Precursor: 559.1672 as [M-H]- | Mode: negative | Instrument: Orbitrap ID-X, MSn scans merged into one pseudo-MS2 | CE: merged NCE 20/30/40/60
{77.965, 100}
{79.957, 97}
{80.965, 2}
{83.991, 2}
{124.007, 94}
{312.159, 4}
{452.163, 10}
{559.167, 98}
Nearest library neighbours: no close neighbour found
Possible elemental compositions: C26H27ClF2N6O4 (-1.0 ppm), C22H36F3N2O5PS2 (-1.9 ppm), C22H35Cl2F5O6 (+2.5 ppm), C20H32Cl2F2N6O6 (+2.9 ppm), C26H32N4O6S2 (-3.3 ppm); 332 CHNOPSFCl formulas within 5 ppm
Formula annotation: C26H32N4O6S2
Assign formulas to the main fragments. 452.163 C24H26N3O4S-, 79.957 O3S-, 77.965 NO2S-
Canonical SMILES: COc1cc(C(=O)N(CCCc2ccccc2)Cc2nc(C(=O)NS(=O)(=O)NCC)cs2)cc(OC)c1C
